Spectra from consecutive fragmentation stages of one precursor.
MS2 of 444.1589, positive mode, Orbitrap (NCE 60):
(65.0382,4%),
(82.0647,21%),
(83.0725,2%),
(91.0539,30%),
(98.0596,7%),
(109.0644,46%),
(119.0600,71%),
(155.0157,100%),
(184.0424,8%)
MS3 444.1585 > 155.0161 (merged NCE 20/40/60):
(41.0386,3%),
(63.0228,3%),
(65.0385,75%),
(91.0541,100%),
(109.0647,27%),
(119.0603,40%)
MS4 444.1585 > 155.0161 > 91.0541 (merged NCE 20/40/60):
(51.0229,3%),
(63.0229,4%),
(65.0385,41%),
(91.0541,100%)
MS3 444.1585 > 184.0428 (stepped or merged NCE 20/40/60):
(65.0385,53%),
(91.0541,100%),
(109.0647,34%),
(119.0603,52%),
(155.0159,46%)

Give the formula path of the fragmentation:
C22H26N3O5S+ -(C15H19N3O3)-> C7H7O2S+ -(O2S)-> C7H7+
C22H26N3O5S+ -(C14H16N2O3)-> C8H10NO2S+
Which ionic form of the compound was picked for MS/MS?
[M+H]+
Candidate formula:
C22H25N3O5S
Molecular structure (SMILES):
COc1cccc(-c2noc(C3CCN(S(=O)(=O)c4ccc(C)cc4)CC3)n2)c1OC
